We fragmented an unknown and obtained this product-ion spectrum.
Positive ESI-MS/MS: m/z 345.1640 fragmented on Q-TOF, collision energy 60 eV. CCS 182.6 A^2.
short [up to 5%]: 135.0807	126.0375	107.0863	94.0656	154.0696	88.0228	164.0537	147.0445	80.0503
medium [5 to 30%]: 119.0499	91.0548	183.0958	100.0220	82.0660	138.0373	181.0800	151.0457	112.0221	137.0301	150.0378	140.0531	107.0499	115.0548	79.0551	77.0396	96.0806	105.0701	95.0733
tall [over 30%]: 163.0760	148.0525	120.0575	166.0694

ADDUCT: [M+H]+
DIAGNOSTIC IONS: 91.0548 = benzyl/tropylium
FORMULA: C19H24N2O2S
SMILES: c1(C(=O)N2CCC(c3ncc(C)s3)CC2)ccc(C(C)C)cc1O
